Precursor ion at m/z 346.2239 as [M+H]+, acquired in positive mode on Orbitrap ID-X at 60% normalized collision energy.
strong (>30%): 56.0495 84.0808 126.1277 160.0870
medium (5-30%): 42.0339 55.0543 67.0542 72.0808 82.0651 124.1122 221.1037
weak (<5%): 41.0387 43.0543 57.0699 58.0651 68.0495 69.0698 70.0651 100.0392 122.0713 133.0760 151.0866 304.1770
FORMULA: C18H27N5O2
SMILES: c1nc(C)cc(N2CC3OC(=O)N(C4CCN(C(C)C)CC4)C3C2)n1
